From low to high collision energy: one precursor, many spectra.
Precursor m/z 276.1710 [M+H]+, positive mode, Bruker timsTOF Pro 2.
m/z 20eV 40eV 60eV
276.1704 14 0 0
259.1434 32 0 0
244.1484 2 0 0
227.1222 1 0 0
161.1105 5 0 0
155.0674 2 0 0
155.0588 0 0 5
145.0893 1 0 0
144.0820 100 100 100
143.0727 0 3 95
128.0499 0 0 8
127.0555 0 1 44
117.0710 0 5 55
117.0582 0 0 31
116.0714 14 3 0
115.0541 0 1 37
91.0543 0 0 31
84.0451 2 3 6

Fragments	259.1434 C15H19N2O2+; 144.0820 C10H10N+; 143.0727 C10H9N+; 127.0555 C10H7+; 117.0582 C8H7N+; 116.0714 C5H10NO2+; 115.0541 C9H7+
Formula	C15H21N3O2
Smiles	c1ccc2[nH]cc(CCNC(=O)CC(CN)OC)c2c1
